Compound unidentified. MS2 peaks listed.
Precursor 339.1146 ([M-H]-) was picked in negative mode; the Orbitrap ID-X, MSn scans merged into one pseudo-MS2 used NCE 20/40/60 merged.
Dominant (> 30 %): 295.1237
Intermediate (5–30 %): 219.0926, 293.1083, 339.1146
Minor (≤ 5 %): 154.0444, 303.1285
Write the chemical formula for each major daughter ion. 295.1237 C21H15N2-; 293.1083 C21H13N2-; 219.0926 C15H11N2-. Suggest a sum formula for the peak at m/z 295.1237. C21H15N2-. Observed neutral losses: CO2 (carbon dioxide) to 295.1237; CH2O2 (formic acid (or H2O + CO)) to 293.1083. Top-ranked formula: C22H16N2O2. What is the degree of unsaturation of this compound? 16. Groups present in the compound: carboxylic acid; benzene ring; imidazole. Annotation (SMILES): O=C(O)c1ccc(-c2nc(-c3ccccc3)c(-c3ccccc3)[nH]2)cc1. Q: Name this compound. 4-(4,5-Diphenyl-1H-imidazol-2-yl)benzoic Acid.
